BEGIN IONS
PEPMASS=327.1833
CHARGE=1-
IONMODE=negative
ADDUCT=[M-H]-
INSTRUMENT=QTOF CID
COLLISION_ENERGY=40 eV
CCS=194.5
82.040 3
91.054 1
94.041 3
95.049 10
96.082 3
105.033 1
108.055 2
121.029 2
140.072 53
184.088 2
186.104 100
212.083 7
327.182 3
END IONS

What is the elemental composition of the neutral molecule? C18H24N4O2. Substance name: 2,2-dimethyl-N-({[3-(2-phenylethyl)-1H-pyrazol-5-yl]carbamoyl}methyl)propanamide. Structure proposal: CC(C)(C)C(=O)NCC(=O)Nc1cc(CCc2ccccc2)n[nH]1.
